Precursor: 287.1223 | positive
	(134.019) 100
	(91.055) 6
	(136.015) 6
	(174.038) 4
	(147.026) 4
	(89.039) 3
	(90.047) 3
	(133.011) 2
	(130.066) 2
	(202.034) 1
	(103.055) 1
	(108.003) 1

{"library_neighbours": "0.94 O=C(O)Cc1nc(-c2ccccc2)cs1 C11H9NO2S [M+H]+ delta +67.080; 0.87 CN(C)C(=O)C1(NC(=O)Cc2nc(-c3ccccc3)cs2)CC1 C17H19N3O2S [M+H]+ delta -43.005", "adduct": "[M+H]+", "formula": "C16H18N2OS", "precursor_ion": "C16H19N2OS+", "smiles": "CC1(CNC(=O)Cc2nc(-c3ccccc3)cs2)CC1", "instrument": "Bruker timsTOF Pro 2", "collision_energy": "60 eV", "ccs": "172.9"}
